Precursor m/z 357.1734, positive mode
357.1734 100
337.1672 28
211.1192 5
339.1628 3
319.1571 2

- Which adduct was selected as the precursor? [M+H]+
- Neutral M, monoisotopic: 356.1660
- What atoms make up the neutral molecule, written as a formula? C16H22F2N4O3
- Which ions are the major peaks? 337.1672 C16H22FN4O3+, 211.1192 C9H15N4O2+
- Which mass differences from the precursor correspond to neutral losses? FH (hydrogen fluoride) to 337.1672
- Unsaturation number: 7
- Substructures: amide, morpholine, pyrazole
- Translate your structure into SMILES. O=C(Nc1ccn(CC(=O)N2CCOCC2)n1)C1CCC(F)(F)CC1
- Instrument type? Orbitrap ID-X
- Collision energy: NCE 20%
